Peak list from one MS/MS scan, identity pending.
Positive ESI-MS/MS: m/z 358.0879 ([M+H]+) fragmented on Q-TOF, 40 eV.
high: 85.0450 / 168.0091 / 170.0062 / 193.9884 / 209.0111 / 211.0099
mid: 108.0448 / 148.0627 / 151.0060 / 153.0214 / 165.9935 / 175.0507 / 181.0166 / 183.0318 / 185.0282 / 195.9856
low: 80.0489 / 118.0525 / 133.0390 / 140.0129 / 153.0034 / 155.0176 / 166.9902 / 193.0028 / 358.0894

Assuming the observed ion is [M+H]+, M is 358.0879 - 1.0073 = 357.0806 Da.
Accurate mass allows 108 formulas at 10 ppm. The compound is C14H14ClF2N5O2 (+0.6 ppm, 9 rings plus double bonds).
Annotated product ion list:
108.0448 C6H6NO+, loss of C8H9ClF2N4O
85.0450 C5H6F+, loss of C9H9ClFN5O2
Conclusion: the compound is COc1cc(-n2cnnn2)c(Cl)cc1C(=O)NC1CCCC1(F)F, formula C14H14ClF2N5O2.
